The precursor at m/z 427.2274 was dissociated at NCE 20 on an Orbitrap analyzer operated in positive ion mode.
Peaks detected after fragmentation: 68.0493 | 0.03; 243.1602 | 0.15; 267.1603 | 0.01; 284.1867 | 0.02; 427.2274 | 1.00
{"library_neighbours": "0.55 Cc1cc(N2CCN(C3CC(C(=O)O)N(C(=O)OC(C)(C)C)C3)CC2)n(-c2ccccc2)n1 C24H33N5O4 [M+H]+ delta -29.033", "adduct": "[M+H]+", "neutral_mass": "426.2202", "candidate_formulas": "C22H30N6OS (-0.1 ppm), C21H32ClFN4O2 (+0.8 ppm), C17H30F4N6S (+2.9 ppm), C24H31ClN4O (+3.5 ppm), C21H41Cl2O2P (-4.7 ppm); 56 CHNOPSFCl formulas within 5 ppm", "formula": "C22H30N6OS", "fragments": "243.1602 C14H19N4+", "smiles": "Cc1cc(N2CCN(C3CNC(C(=O)N4CCSC4)C3)CC2)n(-c2ccccc2)n1", "name": "Teneligliptin"}
